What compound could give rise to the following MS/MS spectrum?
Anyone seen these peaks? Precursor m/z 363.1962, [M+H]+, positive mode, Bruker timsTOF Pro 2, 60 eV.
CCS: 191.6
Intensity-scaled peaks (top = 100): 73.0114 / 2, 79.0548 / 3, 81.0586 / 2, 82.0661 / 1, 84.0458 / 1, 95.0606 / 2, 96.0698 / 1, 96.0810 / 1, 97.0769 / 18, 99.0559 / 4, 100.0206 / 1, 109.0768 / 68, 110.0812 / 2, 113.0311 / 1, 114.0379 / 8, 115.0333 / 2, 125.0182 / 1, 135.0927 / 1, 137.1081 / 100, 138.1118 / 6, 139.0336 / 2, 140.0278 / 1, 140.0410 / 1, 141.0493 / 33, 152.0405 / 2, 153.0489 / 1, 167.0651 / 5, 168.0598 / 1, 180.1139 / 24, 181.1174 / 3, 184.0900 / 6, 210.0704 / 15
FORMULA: C17H26N6OS
NAME: N-[3-(3,5-dimethyl-1H-pyrazol-1-yl)propyl]-4-(4-methyl-1,3-thiazol-2-yl)piperazine-1-carboxamide
SMILES: Cc1csc(N2CCN(C(=O)NCCCn3nc(C)cc3C)CC2)n1
